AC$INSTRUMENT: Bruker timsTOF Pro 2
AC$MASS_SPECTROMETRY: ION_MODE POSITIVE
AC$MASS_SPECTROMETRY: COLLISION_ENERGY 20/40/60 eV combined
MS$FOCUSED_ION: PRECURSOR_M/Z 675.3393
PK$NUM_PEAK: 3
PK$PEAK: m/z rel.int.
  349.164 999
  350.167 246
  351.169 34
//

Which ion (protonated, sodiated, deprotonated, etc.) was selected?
[2M+Na]+
Molecular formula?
C18H22N4O2
Label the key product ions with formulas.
349.164 C18H22N4NaO2+
